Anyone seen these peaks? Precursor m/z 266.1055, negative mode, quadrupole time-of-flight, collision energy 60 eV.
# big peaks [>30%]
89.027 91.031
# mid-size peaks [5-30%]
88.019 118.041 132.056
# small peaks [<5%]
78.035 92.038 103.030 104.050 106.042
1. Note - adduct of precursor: [M-H]-
2. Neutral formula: C14H13N5O
3. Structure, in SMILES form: c1(NC(=O)c2ccc3nnc(C)n3c2)cncc(C)c1
